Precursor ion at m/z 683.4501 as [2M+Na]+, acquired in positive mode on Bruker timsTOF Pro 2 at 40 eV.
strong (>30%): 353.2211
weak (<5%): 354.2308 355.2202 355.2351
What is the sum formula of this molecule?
C20H30N2O2
